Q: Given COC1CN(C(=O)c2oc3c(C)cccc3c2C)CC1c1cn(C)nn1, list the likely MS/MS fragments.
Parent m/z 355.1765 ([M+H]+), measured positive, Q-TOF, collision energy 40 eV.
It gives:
# 30-100%
173.060
# 5-30%
108.081 115.055 117.070
# 0-5%
94.065
CCS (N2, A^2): 185.9
